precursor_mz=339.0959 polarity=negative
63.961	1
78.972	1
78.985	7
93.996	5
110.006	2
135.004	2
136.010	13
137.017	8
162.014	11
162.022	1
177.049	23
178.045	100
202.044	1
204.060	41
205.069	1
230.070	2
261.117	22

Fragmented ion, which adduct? [M-H]-. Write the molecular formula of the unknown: C14H20N4O2S2. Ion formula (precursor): C14H19N4O2S2-. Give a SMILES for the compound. Cc1nc(NC2CCN(S(C)(=O)=O)CC2)c2c(C)csc2n1. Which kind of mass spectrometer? Bruker timsTOF Pro 2. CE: 60 eV. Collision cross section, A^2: 179.2.
